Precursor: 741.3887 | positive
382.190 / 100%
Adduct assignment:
[2M+Na]+
What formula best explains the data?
C23H25N3O
Instrument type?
Bruker timsTOF Pro 2
Energy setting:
20 eV
CCS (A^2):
274.3
